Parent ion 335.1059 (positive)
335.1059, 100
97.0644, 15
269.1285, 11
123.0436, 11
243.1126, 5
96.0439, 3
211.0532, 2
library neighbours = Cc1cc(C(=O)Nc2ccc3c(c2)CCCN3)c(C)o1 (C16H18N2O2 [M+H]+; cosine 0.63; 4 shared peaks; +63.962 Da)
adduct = [M+H]+
formula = C16H18N2O4S
fragments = 269.1285 C16H17N2O2+, 123.0436 C7H7O2+, 97.0644 C6H9O+
groups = amide, aniline nitrogen, sulfonamide, benzene ring, furan
smiles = Cc1cc(C(=O)Nc2ccc(N3CCCS3(=O)=O)cc2)c(C)o1
instrument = Orbitrap ID-X
collision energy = NCE 20%
